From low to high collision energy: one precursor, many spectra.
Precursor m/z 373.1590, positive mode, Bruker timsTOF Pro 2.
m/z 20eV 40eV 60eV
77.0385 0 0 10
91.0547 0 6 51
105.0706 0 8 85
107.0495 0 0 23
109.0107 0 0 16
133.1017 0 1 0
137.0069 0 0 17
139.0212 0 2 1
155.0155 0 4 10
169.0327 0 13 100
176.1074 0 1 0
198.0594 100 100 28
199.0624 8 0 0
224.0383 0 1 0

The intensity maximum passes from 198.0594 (C9H12NO2S+) at low energy to 169.0327 (C8H9O2S+) at high energy.
Adduct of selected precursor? [M+H]+
Major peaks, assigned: 198.0594 C9H12NO2S+; 169.0327 C8H9O2S+; 155.0155 C7H7O2S+; 137.0069 C7H5OS+; 109.0107 C6H5S+; 105.0706 C8H9+; 91.0547 C7H7+; 77.0385 C6H5+
Which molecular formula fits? C20H24N2O3S
Proposed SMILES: Cc1ccccc1CC(C)NC(=O)N1CCS(=O)(=O)c2ccccc2C1
What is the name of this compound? N-[1-(2-methylphenyl)propan-2-yl]-1,1-dioxo-2,3,4,5-tetrahydro-1lambda6,4-benzothiazepine-4-carboxamide
